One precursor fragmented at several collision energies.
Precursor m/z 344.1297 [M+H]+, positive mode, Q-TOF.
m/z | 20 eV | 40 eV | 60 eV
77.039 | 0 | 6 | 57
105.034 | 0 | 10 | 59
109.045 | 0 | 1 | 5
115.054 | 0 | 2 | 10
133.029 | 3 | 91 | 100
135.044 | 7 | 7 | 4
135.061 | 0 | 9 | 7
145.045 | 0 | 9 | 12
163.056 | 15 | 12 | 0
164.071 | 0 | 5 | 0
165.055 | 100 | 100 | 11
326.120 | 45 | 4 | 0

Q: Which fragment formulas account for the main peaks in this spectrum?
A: 326.120 C19H17FNO3+, 163.056 C10H8FO+, 145.045 C10H6F+, 133.029 C8H5O2+, 115.054 C9H7+, 105.034 C7H5O+, 77.039 C6H5+
Q: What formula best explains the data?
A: C19H18FNO4
Q: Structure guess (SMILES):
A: COc1ccc(CNC(=O)C2CC2c2cccc(F)c2)cc1C(=O)O
Q: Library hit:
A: 5-({[2-(3-fluorophenyl)cyclopropyl]formamido}methyl)-2-methoxybenzoic acid
